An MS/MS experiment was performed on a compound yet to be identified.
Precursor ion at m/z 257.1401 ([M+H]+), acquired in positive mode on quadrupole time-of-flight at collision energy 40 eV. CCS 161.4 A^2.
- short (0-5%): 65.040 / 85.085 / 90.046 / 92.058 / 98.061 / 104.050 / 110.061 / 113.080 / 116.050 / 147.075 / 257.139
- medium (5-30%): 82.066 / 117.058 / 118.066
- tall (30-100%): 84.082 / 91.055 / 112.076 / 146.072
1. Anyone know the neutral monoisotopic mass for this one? 256.1324
2. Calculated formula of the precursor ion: C14H17N4O+
3. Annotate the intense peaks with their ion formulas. 146.072 C8H8N3+, 112.076 C6H10NO+, 110.061 C6H8NO+, 84.082 C5H10N+, 82.066 C5H8N+
4. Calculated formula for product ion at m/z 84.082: C5H10N+
5. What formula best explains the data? C14H16N4O
6. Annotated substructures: lactam, benzene ring
7. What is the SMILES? CN1CCCC(n2cc(-c3ccccc3)nn2)C1=O
8. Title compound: 1-methyl-3-(4-phenyl-1H-1,2,3-triazol-1-yl)piperidin-2-one
